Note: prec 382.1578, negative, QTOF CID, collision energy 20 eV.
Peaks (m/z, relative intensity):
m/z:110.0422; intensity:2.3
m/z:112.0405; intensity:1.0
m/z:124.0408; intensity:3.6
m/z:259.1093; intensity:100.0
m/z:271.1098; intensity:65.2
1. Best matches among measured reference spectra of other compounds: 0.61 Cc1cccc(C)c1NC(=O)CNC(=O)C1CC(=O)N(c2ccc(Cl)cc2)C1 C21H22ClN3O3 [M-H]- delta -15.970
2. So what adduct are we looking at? [M-H]-
3. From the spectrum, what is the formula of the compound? C21H22FN3O3
4. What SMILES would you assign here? Cc1cccc(NC(=O)CNC(=O)C2CC(=O)N(c3ccccc3F)C2)c1C
